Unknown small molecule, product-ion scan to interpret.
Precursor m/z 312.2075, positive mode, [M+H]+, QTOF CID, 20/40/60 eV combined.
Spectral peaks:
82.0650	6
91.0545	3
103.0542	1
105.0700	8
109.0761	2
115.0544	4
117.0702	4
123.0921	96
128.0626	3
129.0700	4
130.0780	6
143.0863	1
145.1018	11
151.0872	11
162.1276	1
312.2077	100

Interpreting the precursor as [M+H]+ gives M = 312.2075 - 1.0073, i.e. 311.2002 Da.
My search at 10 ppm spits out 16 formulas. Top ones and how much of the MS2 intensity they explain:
C19H25N3O +1.5 ppm, 100%
C16H26FN3O2 -2.2 ppm, 94%
C17H30NO2P -3.8 ppm, 27%
C12H22FN9 +6.4 ppm, 93%
C16H29N3OS -9.4 ppm, 93%
Best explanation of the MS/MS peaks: C19H25N3O (+1.5 ppm, RDBE 9).
Formulas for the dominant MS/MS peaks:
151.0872 C8H11N2O+, loss of C11H15N
145.1018 C11H13+, loss of C8H13N3O
130.0780 C10H10+, loss of C9H16N3O
129.0700 C10H9+, loss of C9H17N3O
123.0921 C7H11N2+, loss of C12H15NO
117.0702 C9H9+, loss of C10H17N3O
115.0544 C9H7+, loss of C10H19N3O
105.0700 C8H9+, loss of C11H17N3O
82.0650 C5H8N+, loss of C14H18N2O
Each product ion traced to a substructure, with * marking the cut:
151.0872 *C(=O)Cc1c(C)nn(C)c1C
145.1018 *CCCC(*)c1ccccc1C
130.0780 *CCC(*)c1ccccc1C
129.0700 *CCC(*)c1ccccc1C
Conclusion: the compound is Cc1c(CC(=O)N2CCCC2c2ccccc2C)c(C)nn1C, formula C19H25N3O.
